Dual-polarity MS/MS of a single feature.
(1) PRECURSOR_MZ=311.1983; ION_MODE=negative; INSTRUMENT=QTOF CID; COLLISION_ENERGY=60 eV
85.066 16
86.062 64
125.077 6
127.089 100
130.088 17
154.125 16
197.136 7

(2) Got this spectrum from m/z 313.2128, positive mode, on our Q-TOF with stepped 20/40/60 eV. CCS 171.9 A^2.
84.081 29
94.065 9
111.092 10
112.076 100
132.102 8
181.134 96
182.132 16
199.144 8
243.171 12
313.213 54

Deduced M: 312.2056 from 311.1983 as [M-H]-; 312.2055 from 313.2128 as [M+H]+.
1. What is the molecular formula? C16H28N2O4
2. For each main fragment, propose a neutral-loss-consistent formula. from the [M-H]- precursor, 154.125 C9H16NO-; 130.088 C6H12NO2-; 127.089 C6H11N2O-; 86.062 C4H8NO-; 85.066 C5H9O-
3. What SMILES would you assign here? CCC(C)(CC(=O)O)NC(=O)C1CCN(C(=O)C(C)C)CC1
4. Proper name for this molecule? 3-methyl-3-{[1-(2-methylpropanoyl)piperidin-4-yl]formamido}pentanoic acid
